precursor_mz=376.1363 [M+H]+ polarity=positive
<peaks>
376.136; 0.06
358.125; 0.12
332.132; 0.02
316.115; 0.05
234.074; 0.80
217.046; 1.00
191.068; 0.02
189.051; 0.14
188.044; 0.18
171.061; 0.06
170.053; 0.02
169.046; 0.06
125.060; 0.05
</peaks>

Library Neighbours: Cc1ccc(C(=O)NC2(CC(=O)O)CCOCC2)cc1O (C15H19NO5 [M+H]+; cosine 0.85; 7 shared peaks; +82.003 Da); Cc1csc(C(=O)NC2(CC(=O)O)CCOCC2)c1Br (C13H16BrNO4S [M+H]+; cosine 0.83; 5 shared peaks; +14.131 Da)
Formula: C20H19F2NO4
Rdbe: 11
Smiles: O=C(O)CC1(NC(=O)c2ccc(-c3ccc(F)cc3)cc2F)CCOCC1
Instrument: Bruker timsTOF Pro 2
Collision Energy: stepped 20/40/60 eV
Ccs: 186.8
